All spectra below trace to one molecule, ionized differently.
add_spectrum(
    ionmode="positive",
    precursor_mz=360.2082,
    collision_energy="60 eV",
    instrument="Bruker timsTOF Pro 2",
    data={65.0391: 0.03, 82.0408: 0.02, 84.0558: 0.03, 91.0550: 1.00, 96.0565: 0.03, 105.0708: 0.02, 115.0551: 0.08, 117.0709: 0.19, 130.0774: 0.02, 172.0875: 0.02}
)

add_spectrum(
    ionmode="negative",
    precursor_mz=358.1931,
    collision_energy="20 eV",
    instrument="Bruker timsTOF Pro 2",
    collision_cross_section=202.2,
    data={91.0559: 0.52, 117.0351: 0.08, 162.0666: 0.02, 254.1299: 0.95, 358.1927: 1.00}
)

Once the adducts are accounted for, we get 359.2009 from 360.2082 as [M+H]+; 359.2004 from 358.1931 as [M-H]-.
Formula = C23H25N3O
Fragments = from the [M-H]- precursor, 254.1299 C15H16N3O-; 117.0351 C8H5O-; 91.0559 C7H7-
Smiles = O=C(Nc1cnn(CC2CC2)c1)C(CCc1ccccc1)c1ccccc1
